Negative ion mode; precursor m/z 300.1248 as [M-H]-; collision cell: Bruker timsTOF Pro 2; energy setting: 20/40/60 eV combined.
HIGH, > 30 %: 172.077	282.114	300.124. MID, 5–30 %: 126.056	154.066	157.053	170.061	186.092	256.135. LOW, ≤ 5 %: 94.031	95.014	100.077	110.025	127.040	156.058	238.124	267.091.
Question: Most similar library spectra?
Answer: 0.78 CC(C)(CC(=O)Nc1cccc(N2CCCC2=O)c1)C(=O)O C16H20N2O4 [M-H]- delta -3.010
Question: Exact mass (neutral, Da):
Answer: 301.1314
Question: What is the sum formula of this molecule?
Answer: C17H19NO4
Question: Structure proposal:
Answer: CC(C)(CC(=O)NC(c1ccccc1)c1ccco1)C(=O)O
